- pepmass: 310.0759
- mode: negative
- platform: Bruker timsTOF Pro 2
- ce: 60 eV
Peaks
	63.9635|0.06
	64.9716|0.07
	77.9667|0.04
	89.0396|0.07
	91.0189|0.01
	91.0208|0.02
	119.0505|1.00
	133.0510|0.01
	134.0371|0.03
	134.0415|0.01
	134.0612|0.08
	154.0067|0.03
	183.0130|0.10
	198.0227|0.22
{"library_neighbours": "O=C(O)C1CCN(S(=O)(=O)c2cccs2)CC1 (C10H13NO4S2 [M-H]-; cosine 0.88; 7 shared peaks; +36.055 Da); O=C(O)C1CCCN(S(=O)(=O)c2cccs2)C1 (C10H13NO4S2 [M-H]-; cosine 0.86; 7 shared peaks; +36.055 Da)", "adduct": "[M-H]-", "formula": "C14H17NO5S", "groups": "carboxylic acid, sulfonamide, benzene ring, piperidine", "smiles": "O=C(O)C1CCCN(S(=O)(=O)c2cccc3c2OCC3)C1"}
